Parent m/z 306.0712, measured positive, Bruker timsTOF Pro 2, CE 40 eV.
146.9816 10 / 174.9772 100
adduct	[M+H]+
neutral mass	305.0630
candidate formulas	C13H14ClF2NO3 (+2.9 ppm), C10H12FN3O7 (-6.6 ppm), C15H13FNO3P (+7.3 ppm); 56 CHNOPSFCl formulas within 10 ppm
formula	C13H14ClF2NO3
fragments	174.9772 C7H2ClF2O+, 146.9816 C6H2ClF2+
smiles	COC1CC(CO)N(C(=O)c2cc(F)c(F)cc2Cl)C1
